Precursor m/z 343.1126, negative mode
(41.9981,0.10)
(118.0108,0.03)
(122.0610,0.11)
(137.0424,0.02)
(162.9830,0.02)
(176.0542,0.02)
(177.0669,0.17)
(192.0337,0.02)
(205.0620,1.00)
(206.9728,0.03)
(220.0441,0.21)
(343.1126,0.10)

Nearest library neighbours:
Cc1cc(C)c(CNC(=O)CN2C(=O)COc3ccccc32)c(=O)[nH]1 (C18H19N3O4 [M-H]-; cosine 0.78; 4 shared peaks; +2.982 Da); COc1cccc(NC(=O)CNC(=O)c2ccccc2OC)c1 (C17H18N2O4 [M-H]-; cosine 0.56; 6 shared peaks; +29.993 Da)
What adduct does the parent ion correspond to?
[M-H]-
Exact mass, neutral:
344.1195
Which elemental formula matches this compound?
C18H20N2O3S
Main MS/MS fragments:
220.0441 C11H10NO2S-; 205.0620 C10H9N2O3-; 177.0669 C9H9N2O2-
What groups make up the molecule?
amide, methoxy, benzene ring, thiophene
Assigned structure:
COc1cccc(NC(=O)CNC(=O)c2cc3c(s2)CCCC3)c1
Instrument:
Orbitrap ID-X
Collision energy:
NCE 30
